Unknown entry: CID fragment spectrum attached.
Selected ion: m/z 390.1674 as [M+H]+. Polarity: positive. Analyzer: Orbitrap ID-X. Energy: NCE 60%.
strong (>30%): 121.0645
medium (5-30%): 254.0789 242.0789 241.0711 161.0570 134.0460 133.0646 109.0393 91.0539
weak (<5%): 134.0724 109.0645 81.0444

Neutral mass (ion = [M+H]+): 390.1674 - 1.0073 = 389.1601 Da.
49 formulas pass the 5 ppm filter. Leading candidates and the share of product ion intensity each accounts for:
C20H19N7O2 +0.3 ppm, 100%
C13H24F4N5O2P -0.6 ppm, 91%
C17H20FN7O3 -2.7 ppm, 100%
C15H19F4N7O +3.6 ppm, 100%
Rather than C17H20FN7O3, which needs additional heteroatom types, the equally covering C20H19N7O2 is selected (+0.3 ppm, RDBE 15).
Peak-by-peak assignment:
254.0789 C11H8N7O+, loss of C9H12O
242.0789 C10H8N7O+, loss of C10H12O
133.0646 C9H9O+, loss of C11H11N7O
121.0645 C8H9O+, loss of C12H11N7O; methoxybenzyl
109.0645 C7H9O+, loss of C13H11N7O
91.0539 C7H7+, loss of C13H13N7O2; benzyl/tropylium
Assign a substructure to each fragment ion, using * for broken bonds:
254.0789 *Cn1ncc2c1nc(N)n1nc(-c3ccco3)nc21
242.0789 *n1ncc2c1nc(N)n1nc(-c3ccco3)nc21
133.0646 *CCc1ccc(OC)cc1
121.0645 *Cc1ccc(OC)cc1
Formula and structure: C20H19N7O2; COc1ccc(CCCn2ncc3c2nc(N)n2nc(-c4ccco4)nc32)cc1
What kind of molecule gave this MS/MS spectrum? Organoheterocyclic compounds / Triazolopyrimidines
